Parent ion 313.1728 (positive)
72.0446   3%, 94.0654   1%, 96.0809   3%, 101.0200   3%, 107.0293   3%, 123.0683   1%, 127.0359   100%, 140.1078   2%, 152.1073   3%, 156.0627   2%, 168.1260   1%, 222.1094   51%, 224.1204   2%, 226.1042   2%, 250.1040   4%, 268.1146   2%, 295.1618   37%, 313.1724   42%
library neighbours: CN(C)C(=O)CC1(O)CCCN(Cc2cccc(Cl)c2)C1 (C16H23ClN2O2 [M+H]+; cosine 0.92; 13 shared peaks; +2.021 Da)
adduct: [M+H]+
neutral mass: 312.1649
formula: C16H22F2N2O2
neutral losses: H2O (water) to 295.1618
groups: amide, alcohol, tertiary amine, benzene ring, piperidine, aryl fluoride
smiles: CN(C)C(=O)CC1(O)CCCN(Cc2cc(F)ccc2F)C1
instrument: Bruker timsTOF Pro 2
collision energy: stepped 20/40/60 eV
ccs: 167.9
